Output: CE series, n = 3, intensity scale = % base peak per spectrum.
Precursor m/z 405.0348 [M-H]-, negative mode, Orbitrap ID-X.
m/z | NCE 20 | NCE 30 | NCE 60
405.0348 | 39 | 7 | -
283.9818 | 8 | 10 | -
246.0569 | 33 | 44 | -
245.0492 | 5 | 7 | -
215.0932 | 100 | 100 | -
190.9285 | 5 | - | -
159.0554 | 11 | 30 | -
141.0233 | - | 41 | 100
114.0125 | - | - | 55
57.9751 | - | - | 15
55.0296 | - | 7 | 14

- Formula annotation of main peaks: 283.9818 C11H8Cl2N3S-; 215.0932 C11H11N4O-; 114.0125 C3H4N3S-
- Molecular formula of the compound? C18H16Cl2N4OS
- Give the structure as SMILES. Cn1c(CNC(=O)c2ccccc2)nnc1SCc1ccc(Cl)c(Cl)c1
